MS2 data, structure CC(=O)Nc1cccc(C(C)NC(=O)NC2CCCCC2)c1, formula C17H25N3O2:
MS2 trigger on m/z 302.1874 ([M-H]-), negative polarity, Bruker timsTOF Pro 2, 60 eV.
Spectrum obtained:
[92.0498,24] [C6H6N-]
[117.0480,2]
[118.0297,5] [C7H4NO-]
[118.0664,60] [C8H8N-]
[119.0617,24]
[119.0752,6] [C8H9N-]
[134.0594,3] [C8H8NO-]
[135.0929,100] [C8H11N2-]
[144.0444,2] [C9H6NO-]
[145.0413,4]
[160.0756,28] [C10H10NO-]
[161.0717,18] [C9H9N2O-]
[177.1066,3]
